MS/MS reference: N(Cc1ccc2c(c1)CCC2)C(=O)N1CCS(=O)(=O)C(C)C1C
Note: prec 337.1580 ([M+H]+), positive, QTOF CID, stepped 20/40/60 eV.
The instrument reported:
91.055	13	C7H7+
115.055	4	C9H7+
116.063	8	C9H8+
129.071	4	C10H9+
131.086	100	C10H11+
164.075	43	C6H14NO2S+
190.054	3	C7H12NO3S+
Collision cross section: 185.0
